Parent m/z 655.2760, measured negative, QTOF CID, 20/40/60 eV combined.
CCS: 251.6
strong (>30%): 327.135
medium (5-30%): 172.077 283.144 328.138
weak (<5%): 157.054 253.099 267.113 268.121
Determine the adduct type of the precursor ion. [2M-H]-
Neutral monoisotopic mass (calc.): 328.1423
Parent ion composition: C36H39N4O8-
Assigned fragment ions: 327.135 C18H19N2O4-; 283.144 C17H19N2O2-; 172.077 C11H10NO-
The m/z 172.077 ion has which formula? C11H10NO-
Give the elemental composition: C18H20N2O4
Degrees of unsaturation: 10
Which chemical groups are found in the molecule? carboxylic acid, amide, methoxy, benzene ring, pyridine, piperidine
Canonical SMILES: COc1ccc2nc(C)c(C(=O)N3CCC(C(=O)O)CC3)cc2c1
